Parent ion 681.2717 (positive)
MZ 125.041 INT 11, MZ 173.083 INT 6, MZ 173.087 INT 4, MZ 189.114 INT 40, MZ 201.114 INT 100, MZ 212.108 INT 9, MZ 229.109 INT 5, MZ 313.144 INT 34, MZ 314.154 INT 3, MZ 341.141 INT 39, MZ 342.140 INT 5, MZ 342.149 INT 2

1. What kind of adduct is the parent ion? [2M+H]+
2. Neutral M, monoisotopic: 340.1336
3. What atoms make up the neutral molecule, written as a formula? C18H17FN4O2
4. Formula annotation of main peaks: 201.114 C11H13N4+; 189.114 C10H13N4+; 173.083 C9H9N4+
5. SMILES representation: CCn1cnnc1-c1ccccc1NC(=O)COc1ccccc1F
6. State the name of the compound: N-[2-(4-ethyl-4H-1,2,4-triazol-3-yl)phenyl]-2-(2-fluorophenoxy)acetamide
7. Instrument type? Bruker timsTOF Pro 2
8. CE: 60 eV
